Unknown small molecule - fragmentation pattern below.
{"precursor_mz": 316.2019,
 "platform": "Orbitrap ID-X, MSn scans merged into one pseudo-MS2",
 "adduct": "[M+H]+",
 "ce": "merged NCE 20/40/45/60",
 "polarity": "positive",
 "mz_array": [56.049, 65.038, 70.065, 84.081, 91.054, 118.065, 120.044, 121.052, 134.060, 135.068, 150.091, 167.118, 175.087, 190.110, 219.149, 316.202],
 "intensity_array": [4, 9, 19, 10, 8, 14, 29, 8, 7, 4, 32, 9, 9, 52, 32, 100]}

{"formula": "C18H25N3O2", "smiles": "c1ccc(N2CCN(C3CCN(C4CC4)C3=O)CC2)c(OC)c1"}
